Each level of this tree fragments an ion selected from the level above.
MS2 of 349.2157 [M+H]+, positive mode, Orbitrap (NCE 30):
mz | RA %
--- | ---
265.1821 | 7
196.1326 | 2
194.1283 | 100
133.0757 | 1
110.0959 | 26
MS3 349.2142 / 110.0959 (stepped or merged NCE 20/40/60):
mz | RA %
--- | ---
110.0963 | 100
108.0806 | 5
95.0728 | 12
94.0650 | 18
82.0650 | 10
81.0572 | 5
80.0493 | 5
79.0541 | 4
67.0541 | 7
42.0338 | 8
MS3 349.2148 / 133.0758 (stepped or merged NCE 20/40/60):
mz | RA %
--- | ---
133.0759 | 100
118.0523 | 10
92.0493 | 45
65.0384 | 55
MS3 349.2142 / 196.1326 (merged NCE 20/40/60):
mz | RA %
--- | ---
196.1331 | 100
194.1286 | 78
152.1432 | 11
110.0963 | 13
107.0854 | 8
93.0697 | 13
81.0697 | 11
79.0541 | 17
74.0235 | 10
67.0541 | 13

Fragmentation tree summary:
C17H26FN6O+, minus C10H14FN5O gives C7H12N+
C17H26FN6O+, minus C9H17FN4O gives C8H9N2+
C17H26FN6O+, minus C8H10FN2 gives C9H16N4O+
Which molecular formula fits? C17H25FN6O
Enter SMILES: CCc1ncnc(N(C)CC2CCN(Cc3noc(C)n3)CC2)c1F
